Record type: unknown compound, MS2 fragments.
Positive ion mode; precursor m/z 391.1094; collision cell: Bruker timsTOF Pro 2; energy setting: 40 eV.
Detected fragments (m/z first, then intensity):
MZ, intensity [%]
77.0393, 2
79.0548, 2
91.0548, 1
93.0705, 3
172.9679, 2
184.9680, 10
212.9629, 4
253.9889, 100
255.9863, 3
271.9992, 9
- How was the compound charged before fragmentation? [M+H]+
- Deduce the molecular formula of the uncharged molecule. C19H20Cl2N4O
- Structure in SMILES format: Cc1nc(C(=O)N2CC(C3CC3)C2C2CC2)nn1-c1c(Cl)cccc1Cl
